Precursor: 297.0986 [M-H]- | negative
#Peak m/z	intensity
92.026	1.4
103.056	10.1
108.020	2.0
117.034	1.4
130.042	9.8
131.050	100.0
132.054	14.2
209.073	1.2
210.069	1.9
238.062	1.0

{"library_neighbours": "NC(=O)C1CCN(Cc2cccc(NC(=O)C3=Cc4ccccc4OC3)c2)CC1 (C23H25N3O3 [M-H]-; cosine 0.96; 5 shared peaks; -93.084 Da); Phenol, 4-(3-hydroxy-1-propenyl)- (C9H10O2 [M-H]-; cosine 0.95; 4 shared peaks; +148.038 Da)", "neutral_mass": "298.1066", "formula": "C15H14N4O3", "precursor_ion": "C15H13N4O3-", "fragments": "131.050 C9H7O-; 130.042 C7H4N3-; 103.056 C8H7-", "smiles": "c12ccccc1OCC(C(=O)Nc1cnn(CC(N)=O)c1)=C2", "instrument": "Bruker timsTOF Pro 2", "collision_energy": "40 eV", "ccs": "174.0"}
